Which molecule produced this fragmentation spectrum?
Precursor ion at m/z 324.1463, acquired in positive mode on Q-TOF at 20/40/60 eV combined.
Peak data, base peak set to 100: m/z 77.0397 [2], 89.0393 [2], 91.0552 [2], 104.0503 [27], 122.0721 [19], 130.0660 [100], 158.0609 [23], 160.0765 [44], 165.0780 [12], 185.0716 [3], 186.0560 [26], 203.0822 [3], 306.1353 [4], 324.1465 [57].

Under [M+H]+, neutral M equals 324.1463 - 1.0073 = 323.1390 Da.
35 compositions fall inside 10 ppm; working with C17H17N5O2 (+2.5 ppm; RDBE 12).
Product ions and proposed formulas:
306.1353 C17H16N5O+, loss of water (H2O)
203.0822 C11H11N2O2+, loss of C6H7N3
186.0560 C11H8NO2+, loss of C6H10N4
185.0716 C11H9N2O+, loss of C6H9N3O
165.0780 C7H9N4O+, loss of C10H9NO
160.0765 C10H10NO+, loss of C7H8N4O
158.0609 C10H8NO+, loss of C7H10N4O
130.0660 C9H8N+, loss of C8H10N4O2
122.0721 C6H8N3+, loss of C11H10N2O2
Putative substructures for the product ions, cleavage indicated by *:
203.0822 *NC(=O)c1oc(-c2ccccc2)nc1C
186.0560 *C(=O)c1oc(-c2ccccc2)nc1C
165.0780 *C(=O)NCc1nc(C2CC2)n[nH]1
160.0765 *c1oc(-c2ccccc2)nc1C
The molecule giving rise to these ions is Cc1nc(-c2ccccc2)oc1C(=O)NCc1nc(C2CC2)n[nH]1 (C17H17N5O2).
